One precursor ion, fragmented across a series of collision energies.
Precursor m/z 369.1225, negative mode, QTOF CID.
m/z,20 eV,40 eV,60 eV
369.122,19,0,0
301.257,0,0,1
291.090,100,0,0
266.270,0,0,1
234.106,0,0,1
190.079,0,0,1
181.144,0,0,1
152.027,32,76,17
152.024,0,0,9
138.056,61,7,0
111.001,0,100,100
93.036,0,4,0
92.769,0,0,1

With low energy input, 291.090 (C15H16ClN2O2-) is the prominent product ion; with high energy input, 111.001 (C6H4Cl-) is.
{"adduct": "[M+HCOO]-", "fragments": "291.090 C15H16ClN2O2-, 152.027 C8H7ClN-, 138.056 C7H8NO2-, 111.001 C6H4Cl-", "formula": "C16H21ClN2O3", "smiles": "COCC(NC(=O)NC1C=CC(CO)C1)c1ccc(Cl)cc1"}
